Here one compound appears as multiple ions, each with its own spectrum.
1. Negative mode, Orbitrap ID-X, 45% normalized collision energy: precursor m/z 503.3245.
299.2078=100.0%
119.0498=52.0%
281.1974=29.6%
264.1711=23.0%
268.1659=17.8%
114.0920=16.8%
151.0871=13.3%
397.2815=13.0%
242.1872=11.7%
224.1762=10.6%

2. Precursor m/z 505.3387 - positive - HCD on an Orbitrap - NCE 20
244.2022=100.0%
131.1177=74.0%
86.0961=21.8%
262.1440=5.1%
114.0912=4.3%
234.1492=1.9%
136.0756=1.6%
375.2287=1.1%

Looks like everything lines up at 504.3318 from 503.3245 as [M-H]-, 504.3314 from 505.3387 as [M+H]+ neutral.
Formula	C27H44N4O5
Fragments	from the [M+H]+ precursor, 262.1440 C15H20NO3+; 244.2022 C12H26N3O2+; 131.1177 C6H15N2O+; 114.0912 C6H12NO+; 86.0961 C5H12N+
Name	dihexa
Smiles	C(N)(=O)CCCCCNC(=O)C(NC(=O)C(Cc1ccc(O)cc1)NC(=O)CCCCC)C(C)CC
